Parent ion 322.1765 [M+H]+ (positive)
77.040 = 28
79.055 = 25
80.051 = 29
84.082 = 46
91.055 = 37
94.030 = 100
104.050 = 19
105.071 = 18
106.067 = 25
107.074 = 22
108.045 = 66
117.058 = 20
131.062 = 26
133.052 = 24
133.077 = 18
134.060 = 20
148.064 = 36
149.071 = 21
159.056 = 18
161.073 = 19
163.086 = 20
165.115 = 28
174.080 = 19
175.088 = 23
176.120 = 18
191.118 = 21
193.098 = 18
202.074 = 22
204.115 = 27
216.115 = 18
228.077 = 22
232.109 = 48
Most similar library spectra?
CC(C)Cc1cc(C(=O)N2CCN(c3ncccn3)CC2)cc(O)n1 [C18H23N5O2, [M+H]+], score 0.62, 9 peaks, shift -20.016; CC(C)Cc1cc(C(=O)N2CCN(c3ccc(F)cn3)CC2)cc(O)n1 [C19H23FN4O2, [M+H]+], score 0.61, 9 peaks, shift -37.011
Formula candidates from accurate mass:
C16H23N3O4 (+1.1 ppm), C14H28NO5P (-4.0 ppm), C15H28ClNO4 (-4.6 ppm), C17H24FN3S (+5.4 ppm), C14H20FN7O (-6.6 ppm); 25 CHNOPSFCl formulas within 10 ppm
Formula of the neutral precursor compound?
C16H23N3O4
Compound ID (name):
4-[2-hydroxy-6-(2-methylpropyl)pyridine-4-carbonyl]-3-(hydroxymethyl)-1-methylpiperazin-2-one
What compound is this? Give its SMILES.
CC(C)Cc1cc(C(=O)N2CCN(C)C(=O)C2CO)cc(O)n1
MS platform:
Bruker timsTOF Pro 2
CE:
60 eV
Collision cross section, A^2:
181.9
